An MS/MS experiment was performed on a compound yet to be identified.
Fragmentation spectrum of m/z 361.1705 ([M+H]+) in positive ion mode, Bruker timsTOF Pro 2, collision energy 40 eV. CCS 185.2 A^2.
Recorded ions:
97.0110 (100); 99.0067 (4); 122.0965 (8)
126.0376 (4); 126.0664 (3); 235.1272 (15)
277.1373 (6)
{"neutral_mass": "360.1620", "precursor_ion": "C18H25N4O2S+", "fragments": "277.1373 C15H21N2OS+, 235.1272 C13H19N2S+, 126.0664 C5H8N3O+, 126.0376 C6H8NS+, 122.0965 C8H12N+, 97.0110 C5H5S+", "formula": "C18H24N4O2S", "rdbe": "9", "groups": "amide; tertiary amine; piperidine; thiophene", "smiles": "CC(=O)N(Cc1ccsc1)C1CC12CCN(Cc1noc(C)n1)CC2"}
